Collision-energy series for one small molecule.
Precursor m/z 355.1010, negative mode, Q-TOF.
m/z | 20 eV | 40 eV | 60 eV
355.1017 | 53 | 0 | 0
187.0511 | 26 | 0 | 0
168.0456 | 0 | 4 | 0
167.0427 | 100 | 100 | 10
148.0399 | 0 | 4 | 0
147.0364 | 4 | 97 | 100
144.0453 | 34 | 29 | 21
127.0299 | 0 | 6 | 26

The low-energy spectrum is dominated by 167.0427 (C8H5F2N2-), the high-energy spectrum by 147.0364 (C8H4FN2-).
Ionized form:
[M-H]-
Which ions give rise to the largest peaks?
187.0511 C10H7N2O2-, 167.0427 C8H5F2N2-, 147.0364 C8H4FN2-, 144.0453 C9H6NO-, 127.0299 C8H3N2-
State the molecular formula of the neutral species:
C18H14F2N4O2
Canonical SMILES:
O=C1Cc2cc(CNC(=O)c3c(C(F)F)nc4ccccn34)ccc2N1
